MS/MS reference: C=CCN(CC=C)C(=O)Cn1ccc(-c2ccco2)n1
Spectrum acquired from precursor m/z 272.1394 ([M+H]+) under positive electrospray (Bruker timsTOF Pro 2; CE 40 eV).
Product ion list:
- S (>30%): 92.050 [C6H6N+]; 119.061 [C7H7N2+]; 147.056 [C8H7N2O+]
- M (5-30%): 77.040 [C6H5+]; 79.055 [C6H7+]; 93.045 [C5H5N2+]; 117.045 [C7H5N2+]; 117.058; 120.045; 131.061 [C8H7N2+]; 157.077; 159.093; 187.088 [C11H11N2O+]
- W (<5%): 130.066
